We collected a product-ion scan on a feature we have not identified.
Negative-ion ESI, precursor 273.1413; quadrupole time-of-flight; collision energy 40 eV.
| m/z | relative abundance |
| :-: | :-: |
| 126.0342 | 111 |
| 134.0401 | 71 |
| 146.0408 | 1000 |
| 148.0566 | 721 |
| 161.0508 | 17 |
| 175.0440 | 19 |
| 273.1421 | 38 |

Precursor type [M-H]-; M(neutral) = 273.1413 + 1.0073 = 274.1486 Da.
Of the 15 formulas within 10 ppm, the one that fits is C16H19FN2O (+1.6 ppm, RDBE 8).
Identify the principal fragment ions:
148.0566 C9H7FN-, loss of C7H11NO
146.0408 C9H5FN-, loss of C7H13NO
134.0401 C8H5FN-, loss of C8H13NO
126.0342 C9H4N-, loss of C7H14FNO
Cleaved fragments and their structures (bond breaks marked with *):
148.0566 *Cc1c[nH]c2cc(F)ccc12
146.0408 *Cc1c[nH]c2cc(F)ccc12
134.0401 *c1c[nH]c2cc(F)ccc12
126.0342 *Cc1c[nH]c2cc(*)ccc12
The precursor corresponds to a C16H19FN2O species with structure C(=O)(Cc1c[nH]c2cc(F)ccc12)NC1(C(C)C)CC1.
